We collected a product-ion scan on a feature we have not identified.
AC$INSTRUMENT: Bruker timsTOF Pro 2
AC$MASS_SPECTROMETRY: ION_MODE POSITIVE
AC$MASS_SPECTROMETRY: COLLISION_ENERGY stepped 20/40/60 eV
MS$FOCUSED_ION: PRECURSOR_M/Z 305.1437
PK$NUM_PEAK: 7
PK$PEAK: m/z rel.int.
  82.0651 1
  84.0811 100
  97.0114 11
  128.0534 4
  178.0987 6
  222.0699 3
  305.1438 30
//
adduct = [M+H]+
formula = C15H20N4OS
smiles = CN(Cc1ccsc1)C(=O)c1ccn(C2CCCNC2)n1
name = N-methyl-1-(piperidin-3-yl)-N-[(thiophen-3-yl)methyl]-1H-pyrazole-3-carboxamide
